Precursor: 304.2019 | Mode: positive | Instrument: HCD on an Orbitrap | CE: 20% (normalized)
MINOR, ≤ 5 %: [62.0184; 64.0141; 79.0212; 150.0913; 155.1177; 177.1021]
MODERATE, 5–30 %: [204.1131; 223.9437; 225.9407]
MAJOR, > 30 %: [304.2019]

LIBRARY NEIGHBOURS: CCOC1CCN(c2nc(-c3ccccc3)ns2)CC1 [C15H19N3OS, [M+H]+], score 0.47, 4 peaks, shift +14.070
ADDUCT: [M+H-H2O]+
FORMULA: C17H27N3O3
SMILES: CCC(C)C(CO)NC(=O)Cn1nc2c(cc1=O)CCCCC2
